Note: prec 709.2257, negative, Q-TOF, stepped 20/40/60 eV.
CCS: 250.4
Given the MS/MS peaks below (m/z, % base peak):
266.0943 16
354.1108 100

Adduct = [2M-H]-
Formula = C18H17N3O5
Fragments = 354.1108 C18H16N3O5-; 266.0943 C15H12N3O2-
Smiles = O=C(Nc1cccc(C(=O)N2CCOC(C(=O)O)C2)c1)c1cccnc1
